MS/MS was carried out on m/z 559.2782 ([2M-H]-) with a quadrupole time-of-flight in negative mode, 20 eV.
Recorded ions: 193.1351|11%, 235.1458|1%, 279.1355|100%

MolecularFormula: C14H20N2O4
Write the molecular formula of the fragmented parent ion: C28H39N4O8-
How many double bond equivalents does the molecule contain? 6
Proposed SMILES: CCCCC(=O)N1CCC(c2cc(C(=O)O)on2)CC1
